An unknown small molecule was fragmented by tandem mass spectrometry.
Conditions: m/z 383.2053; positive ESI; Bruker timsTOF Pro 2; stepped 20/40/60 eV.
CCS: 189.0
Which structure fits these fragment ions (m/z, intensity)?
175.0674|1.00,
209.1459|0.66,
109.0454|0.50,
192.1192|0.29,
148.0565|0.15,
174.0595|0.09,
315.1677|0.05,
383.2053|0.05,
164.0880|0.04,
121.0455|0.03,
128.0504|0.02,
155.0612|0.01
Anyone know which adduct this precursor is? [M+H]+. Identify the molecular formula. C22H24F2N4. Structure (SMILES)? Fc1ccc(CN2CCC(NC(c3ccc(F)cc3)c3ncc[nH]3)CC2)cc1.
